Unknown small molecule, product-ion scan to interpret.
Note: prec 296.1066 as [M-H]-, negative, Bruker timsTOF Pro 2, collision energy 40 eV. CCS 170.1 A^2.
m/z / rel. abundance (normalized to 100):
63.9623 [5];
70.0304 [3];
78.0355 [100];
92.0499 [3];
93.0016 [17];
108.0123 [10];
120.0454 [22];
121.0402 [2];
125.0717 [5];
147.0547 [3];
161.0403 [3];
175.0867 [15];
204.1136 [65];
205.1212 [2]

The [M-H]- assignment implies a neutral mass of 296.1066 + 1.0073 = 297.1139 Da.
32 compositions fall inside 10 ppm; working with C13H19N3O3S (-2.8 ppm; RDBE 6).
Reading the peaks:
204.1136 C11H14N3O-, loss of C2H4O2S
175.0867 C10H11N2O-, loss of C3H7NO2S
147.0547 C8H7N2O-, loss of C5H11NO2S
125.0717 C6H9N2O-, loss of C7H9NO2S
120.0454 C7H6NO-, loss of C6H12N2O2S
108.0123 C2H6NO2S-, loss of C11H12N2O
93.0016 C2H5O2S-, loss of C11H13N3O
78.0355 C5H4N-, loss of C8H14N2O3S
63.9623 O2S-, loss of C13H18N3O
The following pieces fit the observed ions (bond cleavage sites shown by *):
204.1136 *N1CCC(NC(=O)c2ccncc2)CC1
125.0717 *C(=O)NC1CCN(*)CC1
108.0123 *N(*)S(=O)(=O)CC
93.0016 *S(=O)(=O)CC
Verdict: n1ccc(C(=O)NC2CCN(S(=O)(=O)CC)CC2)cc1 (formula C13H19N3O3S).
